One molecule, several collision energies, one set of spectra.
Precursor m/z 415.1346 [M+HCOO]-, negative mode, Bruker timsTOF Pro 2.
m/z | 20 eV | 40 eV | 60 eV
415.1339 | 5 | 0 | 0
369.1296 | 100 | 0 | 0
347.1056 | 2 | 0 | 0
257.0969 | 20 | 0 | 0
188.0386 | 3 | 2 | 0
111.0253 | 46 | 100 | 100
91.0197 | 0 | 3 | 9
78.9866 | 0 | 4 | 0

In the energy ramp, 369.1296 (C17H22FN2O4S-) starts as the base peak and 111.0253 (C6H4FO-) ends as it.
Formula: C17H23FN2O4S
Smiles: CS(=O)(=O)CC1(CNC(=O)N2CCC(Oc3cccc(F)c3)C2)CC1
